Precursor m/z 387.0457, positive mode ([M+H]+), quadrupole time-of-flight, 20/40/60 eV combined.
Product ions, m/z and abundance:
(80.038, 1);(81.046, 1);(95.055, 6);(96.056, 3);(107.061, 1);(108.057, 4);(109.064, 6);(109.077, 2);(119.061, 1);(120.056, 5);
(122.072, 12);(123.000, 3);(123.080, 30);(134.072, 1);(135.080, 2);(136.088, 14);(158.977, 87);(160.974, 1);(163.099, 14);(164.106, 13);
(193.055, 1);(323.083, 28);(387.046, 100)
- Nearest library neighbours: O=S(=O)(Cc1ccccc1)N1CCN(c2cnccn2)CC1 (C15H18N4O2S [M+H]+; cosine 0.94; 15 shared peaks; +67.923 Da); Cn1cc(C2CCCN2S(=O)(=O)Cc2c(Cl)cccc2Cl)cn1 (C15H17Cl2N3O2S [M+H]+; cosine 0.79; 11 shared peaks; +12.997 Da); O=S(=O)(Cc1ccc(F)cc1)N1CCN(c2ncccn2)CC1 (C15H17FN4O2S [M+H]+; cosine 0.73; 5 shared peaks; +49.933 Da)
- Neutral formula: C15H16Cl2N4O2S
- Elucidated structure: O=S(=O)(Cc1c(Cl)cccc1Cl)N1CCN(c2cnccn2)CC1
